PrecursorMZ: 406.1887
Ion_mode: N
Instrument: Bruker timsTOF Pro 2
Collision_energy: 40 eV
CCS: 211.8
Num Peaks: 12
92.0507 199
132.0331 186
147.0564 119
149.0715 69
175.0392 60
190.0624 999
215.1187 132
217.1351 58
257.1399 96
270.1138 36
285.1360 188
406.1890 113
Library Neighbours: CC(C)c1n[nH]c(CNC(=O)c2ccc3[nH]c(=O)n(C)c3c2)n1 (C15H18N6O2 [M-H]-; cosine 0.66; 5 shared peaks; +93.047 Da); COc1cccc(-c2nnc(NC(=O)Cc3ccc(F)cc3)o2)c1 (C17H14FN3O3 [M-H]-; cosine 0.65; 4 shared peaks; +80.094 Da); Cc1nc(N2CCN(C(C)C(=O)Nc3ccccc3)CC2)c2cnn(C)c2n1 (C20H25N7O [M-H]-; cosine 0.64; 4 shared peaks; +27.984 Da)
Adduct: [M-H]-
Formula: C22H25N5O3
Groups: amide, methoxy, tertiary amine, benzene ring, piperidine
Smiles: COc1cccc(-c2noc(NC3CCN(CC(=O)Nc4ccccc4)CC3)n2)c1
